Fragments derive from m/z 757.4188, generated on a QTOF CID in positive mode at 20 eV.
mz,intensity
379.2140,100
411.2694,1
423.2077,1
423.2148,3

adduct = [2M+H]+
formula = C22H26N4O2
precursor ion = C44H53N8O4+
fragments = 379.2140 C22H27N4O2+
rdbe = 12
